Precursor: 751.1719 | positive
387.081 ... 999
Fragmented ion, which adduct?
[2M+Na]+
Give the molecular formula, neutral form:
C17H20N2O3S2
MS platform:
Bruker timsTOF Pro 2
Which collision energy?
20/40/60 eV combined
Collision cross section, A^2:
273.2
